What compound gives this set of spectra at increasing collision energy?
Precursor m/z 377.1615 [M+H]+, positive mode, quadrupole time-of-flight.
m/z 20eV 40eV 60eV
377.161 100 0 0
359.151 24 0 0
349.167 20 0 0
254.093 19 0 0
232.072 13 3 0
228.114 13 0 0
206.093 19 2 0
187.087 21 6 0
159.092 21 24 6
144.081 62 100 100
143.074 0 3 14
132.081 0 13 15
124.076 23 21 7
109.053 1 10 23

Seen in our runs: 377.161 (C21H21N4O3+) tops the low-energy scan, 144.081 (C10H10N+) tops the high-energy scan.
{"fragments": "359.151 C21H19N4O2+; 349.167 C20H21N4O2+; 254.093 C14H12N3O2+; 232.072 C11H10N3O3+; 228.114 C13H14N3O+; 206.093 C10H12N3O2+; 144.081 C10H10N+; 143.074 C10H9N+", "formula": "C21H20N4O3", "smiles": "c1c(Cc2nc(CC(=O)Nc3ccccc3OC)no2)c2ccccc2n1C"}
